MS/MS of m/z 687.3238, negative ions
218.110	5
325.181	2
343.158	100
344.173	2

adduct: [2M-H]-
formula: C18H21FN4O2
fragments: 218.110 C12H13FN3-
rdbe: 10
smiles: CN1CC(C(=O)N2CCC(c3nc4c(F)cccc4[nH]3)CC2)CC1=O
instrument: Bruker timsTOF Pro 2
collision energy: 40 eV
ccs: 257.5
